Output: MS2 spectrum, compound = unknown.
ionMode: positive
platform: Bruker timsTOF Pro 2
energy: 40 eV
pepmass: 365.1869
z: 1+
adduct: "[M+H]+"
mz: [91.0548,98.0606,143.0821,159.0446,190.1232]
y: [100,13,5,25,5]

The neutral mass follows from [M+H]+ as 365.1869 - 1.0073 = 364.1796 Da.
The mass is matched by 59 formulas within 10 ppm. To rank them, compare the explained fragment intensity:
C19H25FN2O4 -0.6 ppm, 100%
C15H24N8OS +0.7 ppm, 100%
C22H24N2O3 +2.6 ppm, 100%
C17H25ClN6O +4.9 ppm, 100%
Fragment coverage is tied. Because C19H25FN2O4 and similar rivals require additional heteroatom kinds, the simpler C22H24N2O3 is chosen (+2.6 ppm; RDBE 12).
Interpretation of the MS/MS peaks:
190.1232 C12H16NO+, loss of C10H9NO2
159.0446 C10H7O2+, loss of C12H18N2O
143.0821 C6H11N2O2+, loss of C16H14O
98.0606 C5H8NO+, loss of C17H17NO2
91.0548 C7H7+, loss of C15H18N2O3; benzyl/tropylium
Bond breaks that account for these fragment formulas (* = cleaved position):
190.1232 *CC1CN(Cc2ccccc2)CCO1
159.0446 *C(=O)c1oc2ccccc2c1C
143.0821 *C(=O)NCC1CN(*)CCO1
91.0548 *Cc1ccccc1
Spectrum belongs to N-[(4-benzylmorpholin-2-yl)methyl]-3-methyl-1-benzofuran-2-carboxamide (C22H24N2O3); structure given as Cc1c(C(=O)NCC2CN(Cc3ccccc3)CCO2)oc2ccccc12.
